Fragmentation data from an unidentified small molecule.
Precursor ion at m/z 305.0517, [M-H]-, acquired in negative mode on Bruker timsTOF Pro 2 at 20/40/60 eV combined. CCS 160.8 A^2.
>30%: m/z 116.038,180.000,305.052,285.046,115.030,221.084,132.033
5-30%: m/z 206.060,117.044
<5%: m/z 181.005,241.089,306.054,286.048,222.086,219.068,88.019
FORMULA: C13H11FN4O2S
SMILES: CN(c1ncccc1F)S(=O)(=O)c1c[nH]c2ncccc12
